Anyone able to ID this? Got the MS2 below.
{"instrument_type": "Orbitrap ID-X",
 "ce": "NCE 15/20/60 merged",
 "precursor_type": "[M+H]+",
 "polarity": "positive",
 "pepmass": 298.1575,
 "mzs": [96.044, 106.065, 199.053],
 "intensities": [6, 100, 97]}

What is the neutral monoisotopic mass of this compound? 297.1511
Annotated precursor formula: C14H24N3O2S+
Assign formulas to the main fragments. 199.053 C8H11N2O2S+, 106.065 C7H8N+
Formula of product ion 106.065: C7H8N+
What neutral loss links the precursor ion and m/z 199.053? C6H13N
Which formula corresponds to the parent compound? C14H23N3O2S
Ring/double-bond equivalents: 5
Q: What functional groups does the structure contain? sulfonamide, pyridine, piperidine
Please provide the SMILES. CC1CCN(S(=O)(=O)N(C)C(C)c2ccccn2)CC1
